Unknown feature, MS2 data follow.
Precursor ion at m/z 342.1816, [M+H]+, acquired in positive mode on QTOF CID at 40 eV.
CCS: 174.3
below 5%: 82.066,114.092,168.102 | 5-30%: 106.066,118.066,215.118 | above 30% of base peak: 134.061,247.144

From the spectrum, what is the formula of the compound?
C19H23N3O3
Report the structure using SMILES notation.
COC1CC(COc2cccnc2)N(C(=O)CCc2ccccn2)C1
